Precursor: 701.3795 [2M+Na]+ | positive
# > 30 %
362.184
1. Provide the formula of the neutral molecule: C20H25N3O2
2. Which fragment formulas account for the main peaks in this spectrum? 362.184 C20H25N3NaO2+
3. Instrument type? Bruker timsTOF Pro 2
4. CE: 60 eV
5. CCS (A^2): 268.5
